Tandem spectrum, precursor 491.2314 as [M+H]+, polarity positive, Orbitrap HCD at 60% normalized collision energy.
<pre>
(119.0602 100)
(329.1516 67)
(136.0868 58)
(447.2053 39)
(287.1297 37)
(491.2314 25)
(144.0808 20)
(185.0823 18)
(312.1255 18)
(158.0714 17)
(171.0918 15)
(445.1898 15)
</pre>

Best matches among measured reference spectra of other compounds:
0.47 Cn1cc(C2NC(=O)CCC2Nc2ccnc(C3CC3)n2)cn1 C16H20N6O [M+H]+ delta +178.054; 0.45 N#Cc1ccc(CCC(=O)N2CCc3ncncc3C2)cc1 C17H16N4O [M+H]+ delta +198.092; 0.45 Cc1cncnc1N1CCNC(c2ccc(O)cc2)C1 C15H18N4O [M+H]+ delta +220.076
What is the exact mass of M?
490.2230
What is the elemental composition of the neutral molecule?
C28H26N8O
Assigned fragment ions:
447.2053 C26H23N8+; 287.1297 C18H15N4+; 144.0808 C10H10N+
functional_groups:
aniline nitrogen; benzene ring; pyridine; morpholine; pyrimidine
Suggested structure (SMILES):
c1cc(-n2cnc(-c3ccc(C)nc3)n2)ccc1Nc1nccc(-c2cccc(N3CCOCC3)c2)n1
